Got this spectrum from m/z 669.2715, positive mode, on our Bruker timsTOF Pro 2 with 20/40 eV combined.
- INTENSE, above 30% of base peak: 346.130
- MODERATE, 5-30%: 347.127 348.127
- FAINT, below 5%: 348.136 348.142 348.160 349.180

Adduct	[2M+Na]+
Formula	C16H22ClN3O2
